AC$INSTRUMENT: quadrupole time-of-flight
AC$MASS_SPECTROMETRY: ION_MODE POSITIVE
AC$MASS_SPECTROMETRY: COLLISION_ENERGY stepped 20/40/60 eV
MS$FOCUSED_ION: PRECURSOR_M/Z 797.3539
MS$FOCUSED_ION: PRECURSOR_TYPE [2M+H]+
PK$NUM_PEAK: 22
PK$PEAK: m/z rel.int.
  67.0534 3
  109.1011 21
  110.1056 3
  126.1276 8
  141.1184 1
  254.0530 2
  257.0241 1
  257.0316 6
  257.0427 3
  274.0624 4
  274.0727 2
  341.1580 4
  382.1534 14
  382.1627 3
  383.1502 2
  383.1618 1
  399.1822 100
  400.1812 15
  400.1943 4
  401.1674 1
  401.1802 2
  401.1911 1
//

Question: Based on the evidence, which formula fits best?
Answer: C19H22F4N4O
Question: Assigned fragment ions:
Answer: 382.1534 C19H20F4N3O+; 126.1276 C8H16N+; 109.1011 C8H13+; 67.0534 C5H7+
Question: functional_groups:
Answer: amide; primary amine; benzene ring; pyrazole; trifluoromethyl; aryl fluoride
Question: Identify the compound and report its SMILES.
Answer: CC1(CN)CCC(NC(=O)c2cnn(-c3ccccc3F)c2C(F)(F)F)CC1
